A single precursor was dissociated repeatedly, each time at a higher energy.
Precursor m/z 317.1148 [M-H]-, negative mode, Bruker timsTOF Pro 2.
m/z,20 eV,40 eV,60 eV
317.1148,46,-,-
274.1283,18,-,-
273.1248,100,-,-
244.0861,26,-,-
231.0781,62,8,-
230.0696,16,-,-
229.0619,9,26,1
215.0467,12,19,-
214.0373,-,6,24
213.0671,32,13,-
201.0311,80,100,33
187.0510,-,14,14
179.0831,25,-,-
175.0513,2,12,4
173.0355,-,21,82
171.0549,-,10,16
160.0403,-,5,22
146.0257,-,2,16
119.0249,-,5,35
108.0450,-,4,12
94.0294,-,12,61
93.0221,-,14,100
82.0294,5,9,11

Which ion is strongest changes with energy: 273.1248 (C15H17N2O3-) at the low end, 93.0221 (C5H3NO-) at the high end.
Fragments	273.1248 C15H17N2O3-; 244.0861 C13H12N2O3-; 231.0781 C12H11N2O3-; 230.0696 C12H10N2O3-; 229.0619 C12H9N2O3-; 215.0467 C11H7N2O3-; 213.0671 C12H9N2O2-; 179.0831 C9H11N2O2-
Formula	C16H18N2O5
Smiles	Cc1oc(CNC(=O)c2ccc(OC(C)C)nc2)cc1C(=O)O
